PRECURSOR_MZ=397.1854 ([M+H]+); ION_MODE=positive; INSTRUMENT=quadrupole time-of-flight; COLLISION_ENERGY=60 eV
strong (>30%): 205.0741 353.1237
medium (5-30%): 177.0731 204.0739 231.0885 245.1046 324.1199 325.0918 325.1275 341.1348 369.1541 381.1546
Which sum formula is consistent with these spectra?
C19H23F3N4O2
Annotated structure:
c1c(OC)c(OC)cc2c(N)nc(N3CCC(C(F)(F)F)C4(CCC4)C3)nc12
Identified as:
6,7-dimethoxy-2-[9-(trifluoromethyl)-6-azaspiro[3.5]nonan-6-yl]quinazolin-4-amine
